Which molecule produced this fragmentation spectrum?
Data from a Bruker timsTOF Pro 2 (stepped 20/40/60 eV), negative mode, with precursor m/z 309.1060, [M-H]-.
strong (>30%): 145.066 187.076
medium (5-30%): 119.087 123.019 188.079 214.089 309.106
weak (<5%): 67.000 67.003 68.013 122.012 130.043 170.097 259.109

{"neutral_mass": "310.1129", "fragments": "145.066 C10H9O-; 123.019 C5H3N2O2-; 122.012 C5H2N2O2-; 119.087 C9H11-; 67.000 CHF2O-", "formula": "C15H16F2N2O3", "groups": "amide; benzene ring", "smiles": "Cc1ccc(C)c(CC(=O)Nc2c(OC(F)F)noc2C)c1"}
